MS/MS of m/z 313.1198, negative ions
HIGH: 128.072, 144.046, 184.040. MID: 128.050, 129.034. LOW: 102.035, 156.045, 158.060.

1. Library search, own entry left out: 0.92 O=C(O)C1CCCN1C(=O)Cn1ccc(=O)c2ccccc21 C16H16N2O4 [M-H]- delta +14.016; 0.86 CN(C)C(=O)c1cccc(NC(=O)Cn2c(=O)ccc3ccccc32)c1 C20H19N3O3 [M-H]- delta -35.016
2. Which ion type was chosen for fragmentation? [M-H]-
3. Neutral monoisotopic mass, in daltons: 314.1267
4. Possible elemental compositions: C17H18N2O4 (+1.3 ppm), C10H15F5N6 (-2.4 ppm), C18H19FN2S (+5.7 ppm), C8H23N6O3PS (-6.1 ppm), C9H23ClN6O2S (-6.7 ppm); 48 CHNOPSFCl formulas within 10 ppm
5. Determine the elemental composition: C17H18N2O4
6. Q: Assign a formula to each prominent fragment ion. 184.040 C11H6NO2-; 144.046 C9H6NO-; 129.034 C9H5O-; 128.072 C6H10NO2-; 128.050 C9H6N-
7. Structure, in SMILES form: O=C(O)C1CCCCN1C(=O)Cn1ccc(=O)c2ccccc21
8. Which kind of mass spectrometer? Bruker timsTOF Pro 2
9. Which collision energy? 60 eV
10. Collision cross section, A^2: 175.6
